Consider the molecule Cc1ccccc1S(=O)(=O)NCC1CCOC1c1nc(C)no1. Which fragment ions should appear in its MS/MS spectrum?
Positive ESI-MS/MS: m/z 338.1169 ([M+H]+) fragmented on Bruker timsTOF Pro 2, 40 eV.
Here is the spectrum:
184.0433 64
167.0825 27
157.0135 32
155.0170 475
91.0549 999
83.0495 60
69.0451 48
